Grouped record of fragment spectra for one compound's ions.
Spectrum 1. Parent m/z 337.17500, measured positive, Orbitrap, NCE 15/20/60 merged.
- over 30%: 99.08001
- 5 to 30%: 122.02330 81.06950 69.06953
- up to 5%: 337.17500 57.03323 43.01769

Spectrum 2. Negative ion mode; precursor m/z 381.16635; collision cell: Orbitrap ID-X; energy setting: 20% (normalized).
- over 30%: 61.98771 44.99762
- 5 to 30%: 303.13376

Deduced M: 336.1677 from 337.17500 as [M+H]+, 336.1681 from 381.16635 as [M+HCOO]-.
{"formula": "C17H24N2O5", "fragments": "from the [M+H]+ precursor, 122.02330 C6H4NO2+, 99.08001 C6H11O+, 81.06950 C6H9+, 69.06953 C5H9+, 57.03323 C3H5O+", "smiles": "COC(=O)CCCNC(=O)c1ccc(OCC2CCOCC2)nc1"}
